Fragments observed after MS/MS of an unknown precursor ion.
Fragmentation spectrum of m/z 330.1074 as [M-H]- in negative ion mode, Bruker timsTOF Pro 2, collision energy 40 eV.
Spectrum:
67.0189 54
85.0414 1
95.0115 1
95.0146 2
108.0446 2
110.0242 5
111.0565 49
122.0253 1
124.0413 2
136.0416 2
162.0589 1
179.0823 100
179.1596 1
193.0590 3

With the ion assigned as [M-H]-, the free molecule has mass 330.1074 + 1.0073 = 331.1147.
Taking C14H16F3N3O3 from the 58 candidates at 10 ppm (+0.9 ppm error, RDBE 7).
Consistent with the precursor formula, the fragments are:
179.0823 C9H11N2O2-, loss of C5H4F3NO
111.0565 C5H7N2O-, loss of C9H8F3NO2
110.0242 C5H4NO2-, loss of C9H11F3N2O
67.0189 C4H3O-, loss of C10H12F3N3O2
Pieces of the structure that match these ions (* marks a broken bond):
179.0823 *N1CCN(C(=O)c2ccco2)CC1
110.0242 *N(*)C(=O)c1ccco1
67.0189 *c1ccco1
Pretty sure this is C1CN(C(=O)NC2(C(F)(F)F)CC2)CCN1C(=O)c1ccco1 - formula checks out as C14H16F3N3O3.
